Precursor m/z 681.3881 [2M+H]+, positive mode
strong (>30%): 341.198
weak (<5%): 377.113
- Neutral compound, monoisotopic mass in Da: 340.1899
- What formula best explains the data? C19H24N4O2
- Key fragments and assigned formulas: 341.198 C19H25N4O2+
- Instrument: Bruker timsTOF Pro 2
- Which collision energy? 20 eV
- Collision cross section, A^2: 251.5
